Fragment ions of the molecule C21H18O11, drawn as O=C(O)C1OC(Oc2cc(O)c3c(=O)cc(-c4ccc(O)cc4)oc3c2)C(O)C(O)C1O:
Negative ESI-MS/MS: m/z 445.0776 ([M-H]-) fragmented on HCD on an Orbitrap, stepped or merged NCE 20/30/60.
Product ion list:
59.0135,11; 71.0135,9; 85.0292,17; 95.0136,7; 99.0085,6; 103.0035,4; 107.0135,4; 113.0243,64; 117.0344,9; 149.0242,4; 151.0034,4; 159.0448,4; 175.0246,21; 225.0549,4; 269.0442,100; 445.0751,4
